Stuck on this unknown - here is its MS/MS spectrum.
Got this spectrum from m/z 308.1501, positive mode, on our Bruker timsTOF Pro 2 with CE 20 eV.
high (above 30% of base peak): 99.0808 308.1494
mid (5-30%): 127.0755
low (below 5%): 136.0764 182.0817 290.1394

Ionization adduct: [M+H]+. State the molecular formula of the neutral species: C16H21NO5. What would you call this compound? 2-[3-methyl-4-(3-methyloxane-3-amido)phenoxy]acetic acid. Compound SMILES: Cc1cc(OCC(=O)O)ccc1NC(=O)C1(C)CCCOC1.
